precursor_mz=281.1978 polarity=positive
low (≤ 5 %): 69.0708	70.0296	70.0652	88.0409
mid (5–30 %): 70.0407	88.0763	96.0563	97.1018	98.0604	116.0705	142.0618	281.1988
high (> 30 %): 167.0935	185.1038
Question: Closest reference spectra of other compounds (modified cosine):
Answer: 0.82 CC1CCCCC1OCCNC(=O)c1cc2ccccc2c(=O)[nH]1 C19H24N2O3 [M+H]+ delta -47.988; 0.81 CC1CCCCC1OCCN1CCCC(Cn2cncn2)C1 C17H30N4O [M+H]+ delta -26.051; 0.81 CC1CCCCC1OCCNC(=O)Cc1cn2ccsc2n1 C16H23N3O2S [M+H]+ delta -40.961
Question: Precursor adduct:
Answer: [M+H]+
Question: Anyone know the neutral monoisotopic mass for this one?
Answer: 280.1899
Question: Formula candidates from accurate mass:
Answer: C14H24N4O2 (+2.1 ppm), C13H29ClN2O2 (-4.4 ppm), C9H25ClN8 (+5.2 ppm), C11H28N4O2S (-9.9 ppm); 7 CHNOPSFCl formulas within 10 ppm
Question: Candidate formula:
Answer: C14H24N4O2
Question: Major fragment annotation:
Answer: 185.1038 C7H13N4O2+, 167.0935 C7H11N4O+, 116.0705 C5H10NO2+, 98.0604 C5H8NO+, 97.1018 C7H13+, 96.0563 C4H6N3+, 88.0763 C4H10NO+, 70.0407 C2H4N3+
Question: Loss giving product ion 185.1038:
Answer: C7H12
Question: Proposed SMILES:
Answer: CC1CCCCC1OCCNC(=O)C(C)n1cncn1
Question: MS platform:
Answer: Bruker timsTOF Pro 2
Question: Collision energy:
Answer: 20/40/60 eV combined
Question: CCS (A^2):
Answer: 172.6
